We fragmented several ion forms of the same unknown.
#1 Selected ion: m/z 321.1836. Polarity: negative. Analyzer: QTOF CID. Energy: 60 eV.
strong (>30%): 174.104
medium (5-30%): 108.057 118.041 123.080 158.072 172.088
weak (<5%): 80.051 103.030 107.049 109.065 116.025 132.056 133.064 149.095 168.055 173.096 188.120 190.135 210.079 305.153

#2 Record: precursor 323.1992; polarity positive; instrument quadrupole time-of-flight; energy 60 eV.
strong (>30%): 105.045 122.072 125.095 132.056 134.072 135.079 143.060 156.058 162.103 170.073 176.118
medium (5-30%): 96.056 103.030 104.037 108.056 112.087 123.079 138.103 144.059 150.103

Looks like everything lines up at 322.1909 from 321.1836 as [M-H]-; 322.1919 from 323.1992 as [M+H]+ neutral.
- Top-ranked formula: C18H22N6
- Interpreted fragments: from the [M+H]+ precursor, 176.118 C10H14N3+, 170.073 C10H8N3+, 162.103 C9H12N3+, 132.056 C7H6N3+, 105.045 C6H5N2+
- Structure, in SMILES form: CC(C)c1n[nH]c(C2CN(c3ccc(C#N)nc3)CC2C2CC2)n1
